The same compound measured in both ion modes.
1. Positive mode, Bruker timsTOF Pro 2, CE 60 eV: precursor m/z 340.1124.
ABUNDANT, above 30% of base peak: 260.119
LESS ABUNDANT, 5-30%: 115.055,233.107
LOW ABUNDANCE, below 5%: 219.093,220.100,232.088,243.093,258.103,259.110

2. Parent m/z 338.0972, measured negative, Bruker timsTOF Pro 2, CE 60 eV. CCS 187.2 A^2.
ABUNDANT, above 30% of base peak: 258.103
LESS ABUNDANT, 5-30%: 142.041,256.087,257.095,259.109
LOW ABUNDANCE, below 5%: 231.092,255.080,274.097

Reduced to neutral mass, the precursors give 339.1051 from 340.1124 as [M+H]+; 339.1045 from 338.0972 as [M-H]-.
- Give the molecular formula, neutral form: C18H17N3O2S
- Formula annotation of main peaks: from the [M+H]+ precursor, 260.119 C17H14N3+, 259.110 C17H13N3+, 258.103 C17H12N3+, 115.055 C9H7+
- Which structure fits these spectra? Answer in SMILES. C1Cc2ccc(Nc3ncnc4ccc(S(C)(=O)=O)cc34)cc2C1
